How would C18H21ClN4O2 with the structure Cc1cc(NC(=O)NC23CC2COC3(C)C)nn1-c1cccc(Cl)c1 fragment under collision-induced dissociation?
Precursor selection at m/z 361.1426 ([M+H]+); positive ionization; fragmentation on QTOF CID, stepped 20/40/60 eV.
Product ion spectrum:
mass=93.0706, height=8.3
mass=95.0736, height=5.2
mass=110.0973, height=46.7
mass=111.0815, height=4.9
mass=128.1079, height=46.8
mass=131.0738, height=5.5
mass=164.0275, height=7.2
mass=165.0233, height=5.1
mass=208.0647, height=5.5
mass=234.0438, height=100.0
mass=343.1329, height=18.4
mass=361.1428, height=49.9
CCS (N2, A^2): 192.2
